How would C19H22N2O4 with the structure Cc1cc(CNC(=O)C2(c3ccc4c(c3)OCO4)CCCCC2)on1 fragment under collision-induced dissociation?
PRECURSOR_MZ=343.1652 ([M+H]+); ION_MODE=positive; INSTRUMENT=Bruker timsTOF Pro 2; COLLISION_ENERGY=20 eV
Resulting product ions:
[96.0452 4] C5H6NO+
[135.0445 10] C8H7O2+
[139.0508 8] C6H7N2O2+
[203.1073 100] C13H15O2+
[221.1292 34] C12H17N2O2+
[343.1662 59] C19H23N2O4+
CCS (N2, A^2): 183.7
